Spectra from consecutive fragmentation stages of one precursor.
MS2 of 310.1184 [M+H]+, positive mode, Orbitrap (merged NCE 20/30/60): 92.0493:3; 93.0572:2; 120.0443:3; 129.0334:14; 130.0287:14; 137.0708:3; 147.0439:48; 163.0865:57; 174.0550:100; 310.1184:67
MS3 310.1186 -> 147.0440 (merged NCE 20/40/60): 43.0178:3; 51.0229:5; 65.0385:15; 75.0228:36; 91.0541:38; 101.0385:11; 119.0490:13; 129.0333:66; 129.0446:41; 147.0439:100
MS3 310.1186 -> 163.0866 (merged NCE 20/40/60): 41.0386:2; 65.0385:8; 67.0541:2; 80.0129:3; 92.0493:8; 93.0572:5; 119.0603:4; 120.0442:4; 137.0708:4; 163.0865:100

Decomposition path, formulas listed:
C17H16N3O3+ -(C8H5NO2)-> C9H11N2O+
Formula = C17H15N3O3
Smiles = O=C1c2ccccc2C(=O)N1CCn1nc(C2CC2)ccc1=O
